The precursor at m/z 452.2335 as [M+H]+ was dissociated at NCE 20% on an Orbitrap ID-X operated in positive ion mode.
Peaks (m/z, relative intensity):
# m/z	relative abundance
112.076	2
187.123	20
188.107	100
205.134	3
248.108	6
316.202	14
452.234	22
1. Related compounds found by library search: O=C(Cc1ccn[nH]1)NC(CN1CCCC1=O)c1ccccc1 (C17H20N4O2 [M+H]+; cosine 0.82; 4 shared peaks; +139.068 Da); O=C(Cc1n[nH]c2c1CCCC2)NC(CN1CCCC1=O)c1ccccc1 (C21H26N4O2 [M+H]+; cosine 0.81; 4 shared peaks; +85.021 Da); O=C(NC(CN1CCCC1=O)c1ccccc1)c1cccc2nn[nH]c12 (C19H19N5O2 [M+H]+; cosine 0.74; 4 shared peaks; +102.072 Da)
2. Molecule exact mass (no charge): 451.2271
3. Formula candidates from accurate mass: C21H31ClFN7O (-0.1 ppm), C21H39ClNO5P (+1.7 ppm), C26H30FN3O3 (-2.0 ppm), C24H30ClN7 (+2.4 ppm), C20H35ClF5NO2 (-3.2 ppm); 61 CHNOPSFCl formulas within 5 ppm
4. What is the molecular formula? C26H30FN3O3
5. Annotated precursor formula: C26H31FN3O3+
6. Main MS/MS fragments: 316.202 C18H26N3O2+; 248.108 C14H15FNO2+; 205.134 C12H17N2O+; 188.107 C12H14NO+; 187.123 C12H15N2+
7. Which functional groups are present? amide, lactam, benzene ring, piperidine, aryl fluoride
8. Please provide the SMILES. O=C(NC(CN1CCCC1=O)c1ccccc1)C1CCCN(C(=O)Cc2ccc(F)cc2)C1
